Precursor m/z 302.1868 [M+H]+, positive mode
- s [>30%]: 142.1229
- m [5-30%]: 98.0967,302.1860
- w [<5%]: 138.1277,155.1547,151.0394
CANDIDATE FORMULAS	C8H25FN7O2P (+1.3 ppm), C17H23N3O2 (+1.6 ppm), C11H25F2N3O4 (-5.9 ppm), C12H23F4N3O (+6.0 ppm), C10H20FN9O (+6.8 ppm); 15 CHNOPSFCl formulas within 10 ppm
FORMULA	C17H23N3O2
FRAGMENTS	142.1229 C8H16NO+; 98.0967 C6H12N+
SMILES	OCCC1CCCCN1Cc1nnc(Cc2ccccc2)o1
INSTRUMENT	Bruker timsTOF Pro 2
COLLISION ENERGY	20 eV
CCS	171.3
